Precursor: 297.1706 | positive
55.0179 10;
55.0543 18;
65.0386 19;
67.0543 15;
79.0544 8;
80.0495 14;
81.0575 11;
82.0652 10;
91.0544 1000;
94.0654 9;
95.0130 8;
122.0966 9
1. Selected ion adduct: [M+H-H2O]+
2. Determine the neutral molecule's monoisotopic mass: 314.1743
3. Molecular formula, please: C17H22N4O2
4. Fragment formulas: 91.0544 C7H7+
5. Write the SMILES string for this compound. CC(C)(O)c1cn(CC2CC(=O)N(Cc3ccccc3)C2)nn1
6. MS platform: Orbitrap ID-X
7. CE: NCE 60%
